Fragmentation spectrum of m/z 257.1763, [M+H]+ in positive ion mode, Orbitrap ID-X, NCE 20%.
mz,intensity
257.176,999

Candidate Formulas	C15H20N4 (+0.9 ppm), C12H21FN4O (-3.6 ppm)
Formula	C15H20N4
